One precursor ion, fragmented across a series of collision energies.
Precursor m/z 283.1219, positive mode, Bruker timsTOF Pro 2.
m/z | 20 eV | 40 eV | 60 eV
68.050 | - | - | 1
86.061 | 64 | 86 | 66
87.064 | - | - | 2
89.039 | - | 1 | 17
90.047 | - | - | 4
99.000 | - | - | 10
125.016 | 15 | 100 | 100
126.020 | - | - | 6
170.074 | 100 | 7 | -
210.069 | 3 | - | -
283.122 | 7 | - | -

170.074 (C9H13ClN+) is most intense at low collision energy but is overtaken by 125.016 (C7H6Cl+) at high collision energy.
1. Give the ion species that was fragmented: [M+H]+
2. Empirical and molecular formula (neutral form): C14H19ClN2O2
3. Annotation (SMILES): C(c1ccccc1Cl)N(CC)C(=O)C1COCCN1
